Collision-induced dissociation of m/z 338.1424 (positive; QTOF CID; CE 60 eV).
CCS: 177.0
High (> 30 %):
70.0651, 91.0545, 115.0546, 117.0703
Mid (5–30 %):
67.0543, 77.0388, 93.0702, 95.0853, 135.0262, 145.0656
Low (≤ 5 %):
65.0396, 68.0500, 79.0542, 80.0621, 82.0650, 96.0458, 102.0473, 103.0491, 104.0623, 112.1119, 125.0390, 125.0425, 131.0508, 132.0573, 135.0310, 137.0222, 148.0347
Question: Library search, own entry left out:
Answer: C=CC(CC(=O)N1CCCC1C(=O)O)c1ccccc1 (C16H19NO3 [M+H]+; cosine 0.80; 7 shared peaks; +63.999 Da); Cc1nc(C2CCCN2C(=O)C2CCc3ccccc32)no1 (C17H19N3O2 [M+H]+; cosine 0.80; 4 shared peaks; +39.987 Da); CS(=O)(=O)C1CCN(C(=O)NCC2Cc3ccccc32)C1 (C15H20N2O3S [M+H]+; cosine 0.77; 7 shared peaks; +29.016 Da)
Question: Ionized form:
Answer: [M+H]+
Question: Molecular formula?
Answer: C17H23NO4S
Question: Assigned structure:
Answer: Cc1ccc2c(c1)CC(C(=O)N1CCCC1CC(C)O)S2(=O)=O
